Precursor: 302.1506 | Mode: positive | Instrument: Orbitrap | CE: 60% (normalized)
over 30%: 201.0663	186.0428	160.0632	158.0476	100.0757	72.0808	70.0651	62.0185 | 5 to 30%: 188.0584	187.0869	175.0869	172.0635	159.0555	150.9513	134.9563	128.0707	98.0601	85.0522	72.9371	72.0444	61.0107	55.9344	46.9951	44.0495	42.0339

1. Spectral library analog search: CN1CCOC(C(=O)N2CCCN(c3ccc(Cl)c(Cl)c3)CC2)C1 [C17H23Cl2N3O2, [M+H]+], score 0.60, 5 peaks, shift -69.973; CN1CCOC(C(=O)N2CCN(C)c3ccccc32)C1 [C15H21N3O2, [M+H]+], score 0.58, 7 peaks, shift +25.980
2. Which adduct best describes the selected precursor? [M+H]+
3. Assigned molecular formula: C16H19N3O3
4. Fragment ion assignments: 186.0428 C10H6N2O2+, 160.0632 C9H8N2O+, 100.0757 C5H10NO+, 72.0808 C4H10N+, 70.0651 C4H8N+
5. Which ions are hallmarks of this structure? 100.0757 = methylene-morpholinium
6. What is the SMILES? COc1ccc(NC(=O)C2CN(C)CCO2)c2cccnc12
